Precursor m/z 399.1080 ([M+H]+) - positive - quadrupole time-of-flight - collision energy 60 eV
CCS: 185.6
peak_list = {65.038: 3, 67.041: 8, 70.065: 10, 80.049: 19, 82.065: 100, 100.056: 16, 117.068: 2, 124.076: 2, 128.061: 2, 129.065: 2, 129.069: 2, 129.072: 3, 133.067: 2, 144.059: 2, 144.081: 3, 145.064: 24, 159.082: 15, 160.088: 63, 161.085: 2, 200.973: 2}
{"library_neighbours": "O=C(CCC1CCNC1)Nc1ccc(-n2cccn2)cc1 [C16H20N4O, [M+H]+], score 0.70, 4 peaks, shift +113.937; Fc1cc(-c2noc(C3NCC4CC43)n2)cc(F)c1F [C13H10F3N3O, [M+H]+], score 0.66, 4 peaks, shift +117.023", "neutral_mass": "398.1005", "formula": "C18H24BrFN2O2", "diagnostic_ions": "70.065 = pyrrolinium (proline/pyrrolidine immonium)", "smiles": "COc1ccc(Br)cc1C1CCCN1C(=O)CC1CCNCC1F"}
